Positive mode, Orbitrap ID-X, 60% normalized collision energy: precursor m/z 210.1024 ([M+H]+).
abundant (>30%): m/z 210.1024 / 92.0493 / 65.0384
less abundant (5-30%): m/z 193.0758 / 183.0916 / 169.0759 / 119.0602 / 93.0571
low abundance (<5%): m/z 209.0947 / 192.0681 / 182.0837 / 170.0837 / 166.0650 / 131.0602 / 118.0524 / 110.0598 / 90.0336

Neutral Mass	209.0953
Candidate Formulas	C13H11N3 (-0.8 ppm), C5H15N5O2S (+2.3 ppm)
Formula	C13H11N3
Precursor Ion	C13H12N3+
Fragments	193.0758 C13H9N2+; 192.0681 C13H8N2+; 119.0602 C7H7N2+; 93.0571 C6H7N+; 92.0493 C6H6N+
Neutral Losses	H3N (ammonia) to 193.0758
Smiles	Nc1ccccc1-c1nc2ccccc2[nH]1
